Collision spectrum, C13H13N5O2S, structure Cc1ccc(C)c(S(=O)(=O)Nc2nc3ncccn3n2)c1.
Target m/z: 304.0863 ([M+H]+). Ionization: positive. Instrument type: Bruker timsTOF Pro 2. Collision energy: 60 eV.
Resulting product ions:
135.0546 100
77.0389 43
79.0545 25
105.0701 24
95.0481 24
103.0547 22
80.0372 19
91.0547 10
107.0477 9
79.0297 6
236.0918 4
134.0466 4
106.0398 4
94.0396 3
